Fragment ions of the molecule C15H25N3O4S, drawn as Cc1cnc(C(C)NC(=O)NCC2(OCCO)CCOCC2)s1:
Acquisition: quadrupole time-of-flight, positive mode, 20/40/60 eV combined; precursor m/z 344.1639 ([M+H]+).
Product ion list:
[73.0123, 5] | [114.0922, 4] | [126.0382, 100] | [143.0645, 20] | [169.0441, 14] | [176.1289, 3] | [282.1280, 26] | [344.1647, 5]
